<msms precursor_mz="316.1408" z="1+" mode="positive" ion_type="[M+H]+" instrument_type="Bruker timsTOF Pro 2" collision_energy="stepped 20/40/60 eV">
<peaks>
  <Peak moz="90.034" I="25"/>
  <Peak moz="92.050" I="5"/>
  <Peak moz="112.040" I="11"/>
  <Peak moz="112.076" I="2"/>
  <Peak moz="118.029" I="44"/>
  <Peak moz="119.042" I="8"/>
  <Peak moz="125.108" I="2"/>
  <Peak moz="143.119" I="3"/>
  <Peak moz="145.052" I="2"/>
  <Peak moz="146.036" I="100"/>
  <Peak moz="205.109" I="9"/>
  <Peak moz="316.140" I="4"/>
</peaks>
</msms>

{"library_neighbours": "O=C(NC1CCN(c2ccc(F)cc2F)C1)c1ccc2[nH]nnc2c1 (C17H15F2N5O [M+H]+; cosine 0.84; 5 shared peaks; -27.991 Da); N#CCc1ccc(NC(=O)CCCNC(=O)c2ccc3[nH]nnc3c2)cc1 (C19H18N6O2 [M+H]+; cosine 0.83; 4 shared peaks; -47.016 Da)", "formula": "C15H17N5O3", "groups": "amide, imide, benzene ring", "smiles": "CCCN(C(=O)c1ccc2[nH]nnc2c1)C1CC(=O)N(C)C1=O"}
